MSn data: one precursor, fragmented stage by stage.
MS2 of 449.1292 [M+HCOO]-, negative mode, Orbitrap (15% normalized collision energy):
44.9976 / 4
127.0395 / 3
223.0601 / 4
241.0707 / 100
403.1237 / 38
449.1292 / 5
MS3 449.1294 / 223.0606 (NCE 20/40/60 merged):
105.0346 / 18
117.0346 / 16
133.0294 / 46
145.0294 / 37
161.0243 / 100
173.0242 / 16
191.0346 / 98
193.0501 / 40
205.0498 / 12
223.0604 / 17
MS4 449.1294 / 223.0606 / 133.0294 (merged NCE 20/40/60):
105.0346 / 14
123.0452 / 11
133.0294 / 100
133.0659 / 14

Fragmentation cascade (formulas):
C18H25O13-, minus C7H14O8 gives C11H11O5-, minus C3H6O3 gives C8H5O2-
FORMULA	C17H24O11
CLASS	Terpene glycosides
NAME	Gardenoside
SMILES	COC(=O)C1=COC(OC2OC(CO)C(O)C(O)C2O)C2C1C=CC2(O)CO
MAIN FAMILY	Rubiaceae
